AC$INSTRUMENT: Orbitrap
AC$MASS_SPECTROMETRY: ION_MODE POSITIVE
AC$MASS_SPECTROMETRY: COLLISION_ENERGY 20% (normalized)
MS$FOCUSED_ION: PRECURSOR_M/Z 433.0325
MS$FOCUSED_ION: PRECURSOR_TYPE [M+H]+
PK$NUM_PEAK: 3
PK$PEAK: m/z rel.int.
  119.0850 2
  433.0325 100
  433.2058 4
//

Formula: C18H17BrN4O2S
Smiles: N#Cc1ccc(N2CC3CN(S(=O)(=O)c4ccccc4Br)CC3C2)nc1
